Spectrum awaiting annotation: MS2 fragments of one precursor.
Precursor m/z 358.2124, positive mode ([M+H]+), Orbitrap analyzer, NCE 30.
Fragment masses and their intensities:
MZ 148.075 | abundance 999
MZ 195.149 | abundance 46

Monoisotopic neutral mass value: 357.2052. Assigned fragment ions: 195.149 C11H19N2O+; 148.075 C9H10NO+. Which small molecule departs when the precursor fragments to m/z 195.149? C9H9NO2. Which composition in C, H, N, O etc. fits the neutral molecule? C20H27N3O3. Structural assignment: O=C(CN1CCOc2ccccc21)N1CCC(C(=O)N2CCCC2)CC1.
